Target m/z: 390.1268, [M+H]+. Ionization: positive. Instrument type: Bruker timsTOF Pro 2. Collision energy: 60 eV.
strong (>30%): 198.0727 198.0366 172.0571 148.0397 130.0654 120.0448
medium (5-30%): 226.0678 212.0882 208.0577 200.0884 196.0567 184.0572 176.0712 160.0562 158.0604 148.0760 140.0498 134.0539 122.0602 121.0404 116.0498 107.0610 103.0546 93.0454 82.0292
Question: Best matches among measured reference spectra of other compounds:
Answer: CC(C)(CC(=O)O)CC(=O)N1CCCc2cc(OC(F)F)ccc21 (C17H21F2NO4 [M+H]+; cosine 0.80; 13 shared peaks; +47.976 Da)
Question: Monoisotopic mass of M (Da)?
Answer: 389.1187
Question: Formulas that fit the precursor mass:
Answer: C19H17F2N3O4 (+2.1 ppm), C16H22Cl2FN5O (+2.5 ppm), C15H22ClFN5O2P (+3.0 ppm), C15H27ClF2NO2PS (+9.9 ppm); 129 CHNOPSFCl formulas within 10 ppm
Question: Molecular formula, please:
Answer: C19H17F2N3O4
Question: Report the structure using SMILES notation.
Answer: c1ccc(-c2noc(CCC(=O)N3CCCc4cc(OC(F)F)ccc43)n2)o1
